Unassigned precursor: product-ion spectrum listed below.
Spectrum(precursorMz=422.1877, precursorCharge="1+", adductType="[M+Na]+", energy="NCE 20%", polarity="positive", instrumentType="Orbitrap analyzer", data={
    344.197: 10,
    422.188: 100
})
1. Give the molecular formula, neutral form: C22H29N3O2S
2. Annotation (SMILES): CC(C)NC(=O)CSc1ccccc1C(=O)N(C)CCN(C)c1ccccc1
